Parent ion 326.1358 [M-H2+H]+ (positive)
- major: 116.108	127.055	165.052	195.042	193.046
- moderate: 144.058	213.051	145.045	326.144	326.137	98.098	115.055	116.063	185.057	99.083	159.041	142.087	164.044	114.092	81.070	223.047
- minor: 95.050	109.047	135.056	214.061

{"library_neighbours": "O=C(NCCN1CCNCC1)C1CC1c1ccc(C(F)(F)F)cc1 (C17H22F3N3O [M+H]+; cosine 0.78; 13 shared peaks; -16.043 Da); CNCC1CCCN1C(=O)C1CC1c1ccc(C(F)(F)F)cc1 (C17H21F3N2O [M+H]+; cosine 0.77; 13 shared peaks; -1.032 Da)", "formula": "C17H20F3NO2", "fragments": "195.042 C11H6F3+; 193.046 C11H7F2O+; 185.057 C10H8F3+; 145.045 C10H6F+; 116.108 C6H14NO+; 115.055 C9H7+; 99.083 C6H11O+; 98.098 C6H12N+", "smiles": "O=C(C1CC1c1ccc(C(F)(F)F)cc1)N1CCC(CCO)C1", "instrument": "Bruker timsTOF Pro 2", "collision_energy": "20/40/60 eV combined", "ccs": "184.1"}
